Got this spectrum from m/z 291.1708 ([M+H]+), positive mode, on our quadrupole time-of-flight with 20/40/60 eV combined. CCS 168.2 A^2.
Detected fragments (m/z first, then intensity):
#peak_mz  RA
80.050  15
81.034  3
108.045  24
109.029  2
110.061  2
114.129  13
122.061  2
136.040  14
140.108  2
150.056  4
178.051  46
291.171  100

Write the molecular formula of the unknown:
C16H22N2O3
Propose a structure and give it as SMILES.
CC(=O)Nc1ccc(O)c(C(=O)N2CCCCCCC2)c1
